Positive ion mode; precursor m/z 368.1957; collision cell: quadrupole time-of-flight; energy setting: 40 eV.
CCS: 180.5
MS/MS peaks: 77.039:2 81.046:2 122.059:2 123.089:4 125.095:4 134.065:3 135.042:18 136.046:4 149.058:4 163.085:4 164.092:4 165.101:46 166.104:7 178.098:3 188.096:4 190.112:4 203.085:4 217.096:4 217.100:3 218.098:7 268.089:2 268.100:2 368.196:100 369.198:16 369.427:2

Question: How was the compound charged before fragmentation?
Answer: [M+Na]+
Question: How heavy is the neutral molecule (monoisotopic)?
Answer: 345.2052
Question: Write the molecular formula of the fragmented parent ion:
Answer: C19H27N3NaO3+
Question: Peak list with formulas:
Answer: 188.096 C11H12N2O+; 165.101 C7H14N2NaO+; 135.042 C6H8NaO2+
Question: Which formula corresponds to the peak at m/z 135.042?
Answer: C6H8NaO2+
Question: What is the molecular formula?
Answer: C19H27N3O3
Question: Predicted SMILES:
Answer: NC(=O)CC1CCN(C(=O)NC2CCCC2Oc2ccccc2)CC1
